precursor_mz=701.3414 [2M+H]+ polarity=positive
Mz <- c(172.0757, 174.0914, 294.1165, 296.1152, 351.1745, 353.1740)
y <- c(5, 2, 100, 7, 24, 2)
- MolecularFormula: C18H26N2O3S
- formula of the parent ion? C36H53N4O6S2+
- Annotated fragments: 294.1165 C15H20NO3S+; 172.0757 C11H10NO+
- Contained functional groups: amide, sulfonamide, benzene ring
- Elucidated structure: CCCCS(=O)(=O)N(Cc1ccc(C(=O)NC2CC2)cc1)C1CC1
- Instrument: Bruker timsTOF Pro 2
- Collision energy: 40 eV
- Collision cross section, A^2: 258.0
